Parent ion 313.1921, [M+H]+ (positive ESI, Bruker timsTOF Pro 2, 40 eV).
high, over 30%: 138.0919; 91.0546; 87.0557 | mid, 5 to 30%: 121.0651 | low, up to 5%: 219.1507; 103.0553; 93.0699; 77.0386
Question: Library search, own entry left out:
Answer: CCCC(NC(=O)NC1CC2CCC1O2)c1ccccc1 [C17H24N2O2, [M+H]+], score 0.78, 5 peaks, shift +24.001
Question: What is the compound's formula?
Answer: C19H24N2O2
Question: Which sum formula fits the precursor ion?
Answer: C19H25N2O2+
Question: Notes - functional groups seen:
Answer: urea; benzene ring
Question: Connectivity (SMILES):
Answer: CC(CCc1ccccc1)NC(=O)NCCOc1ccccc1
Question: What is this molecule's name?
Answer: 1-(2-phenoxyethyl)-3-(4-phenylbutan-2-yl)urea
